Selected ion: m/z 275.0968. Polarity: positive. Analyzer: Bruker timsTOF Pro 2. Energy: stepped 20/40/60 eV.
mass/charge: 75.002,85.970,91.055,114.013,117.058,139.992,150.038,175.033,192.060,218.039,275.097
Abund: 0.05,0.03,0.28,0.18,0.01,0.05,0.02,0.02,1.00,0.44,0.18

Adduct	[M+H]+
Formula	C13H14N4OS
Rdbe	9
Groups	urea; benzene ring
Smiles	N(C(=O)NC1CC1)c1nnc(Cc2ccccc2)s1
